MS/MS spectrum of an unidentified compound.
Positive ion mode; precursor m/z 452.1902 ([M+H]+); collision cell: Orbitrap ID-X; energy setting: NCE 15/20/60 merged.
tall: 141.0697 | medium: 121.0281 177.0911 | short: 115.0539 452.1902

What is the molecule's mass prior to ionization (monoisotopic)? 451.1817
What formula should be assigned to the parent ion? C26H30NO4S+
Q: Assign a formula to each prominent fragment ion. 177.0911 C11H13O2+; 141.0697 C11H9+; 121.0281 C7H5O2+
What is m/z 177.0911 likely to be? C11H13O2+
m/z 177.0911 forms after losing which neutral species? C15H17NO2S
Top-ranked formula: C26H29NO4S
Rings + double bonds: 13
Which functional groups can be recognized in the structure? amide, benzene ring
Structure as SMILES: CC(C)COc1ccc(C(=O)N(Cc2cccc3ccccc23)C2CCS(=O)(=O)C2)cc1
